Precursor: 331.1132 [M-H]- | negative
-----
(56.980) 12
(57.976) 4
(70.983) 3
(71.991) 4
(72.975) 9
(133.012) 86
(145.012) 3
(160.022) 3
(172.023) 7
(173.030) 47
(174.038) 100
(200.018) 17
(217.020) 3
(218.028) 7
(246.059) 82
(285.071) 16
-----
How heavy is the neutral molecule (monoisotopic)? 332.1195
Formulas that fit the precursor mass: C12H23F2O6P (+1.3 ppm), C17H20N2O3S (+3.0 ppm), C16H22ClFO4 (+4.2 ppm), C15H17FN6S (-4.4 ppm); 34 CHNOPSFCl formulas within 5 ppm
Chemical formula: C17H20N2O3S
Degrees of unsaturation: 9
Annotation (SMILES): CCCNC(=O)Nc1cc(-c2ccccc2)sc1C(=O)OCC
Which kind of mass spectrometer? Orbitrap ID-X, MSn scans merged into one pseudo-MS2
CE: stepped or merged NCE 20/30/40/60
